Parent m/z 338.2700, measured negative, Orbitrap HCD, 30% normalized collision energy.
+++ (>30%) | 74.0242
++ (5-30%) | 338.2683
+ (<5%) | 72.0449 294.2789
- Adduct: [M-H]-
- Empirical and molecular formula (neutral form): C20H37NO3
- What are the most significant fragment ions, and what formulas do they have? 294.2789 C19H36NO-, 74.0242 C2H4NO2-
- Which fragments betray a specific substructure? 74.0242 = glycinate
- RDB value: 3
- Biosynthetic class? Fatty acids > Fatty amides
- SMILES: CCCCCCCCC=CCCCCCCCC(=O)NCC(=O)O
- Compound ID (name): N-oleoylglycine
- Taxa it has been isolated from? Homo sapiens
